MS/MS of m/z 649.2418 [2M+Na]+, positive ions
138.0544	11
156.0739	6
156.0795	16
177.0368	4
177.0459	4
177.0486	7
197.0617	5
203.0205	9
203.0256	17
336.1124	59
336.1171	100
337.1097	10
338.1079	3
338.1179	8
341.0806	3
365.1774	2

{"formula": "C17H19N3OS", "precursor_ion": "C34H38N6NaO2S2+", "fragments": "203.0256 C8H8N2NaOS+, 177.0459 C7H10N2NaS+", "groups": "urea, benzene ring, thiazole", "smiles": "O=C(NCc1nc(C2CC2)cs1)NC1Cc2ccccc2C1", "instrument": "Bruker timsTOF Pro 2", "collision_energy": "60 eV", "ccs": "251.1"}
